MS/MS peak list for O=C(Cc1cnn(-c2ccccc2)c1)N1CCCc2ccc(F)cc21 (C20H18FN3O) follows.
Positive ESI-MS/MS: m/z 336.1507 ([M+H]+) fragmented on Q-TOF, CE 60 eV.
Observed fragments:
77.0389 (484), 103.0546 (266), 117.0577 (275), 124.0564 (824), 128.0501 (585), 130.0657 (999), 150.0356 (435), 157.0767 (870)
CCS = 187.0
